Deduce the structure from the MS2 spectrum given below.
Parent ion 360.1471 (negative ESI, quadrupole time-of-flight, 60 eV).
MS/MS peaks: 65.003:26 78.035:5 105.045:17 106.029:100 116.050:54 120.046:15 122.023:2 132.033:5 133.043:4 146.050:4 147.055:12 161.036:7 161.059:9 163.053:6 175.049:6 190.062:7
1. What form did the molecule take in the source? [M-H]-
2. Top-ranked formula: C20H19N5O2
3. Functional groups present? amide; benzene ring; pyridine; pyrazole
4. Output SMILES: Cc1cc(C(=O)NCCc2ccn(-c3ccccc3)n2)c2c(C)noc2n1
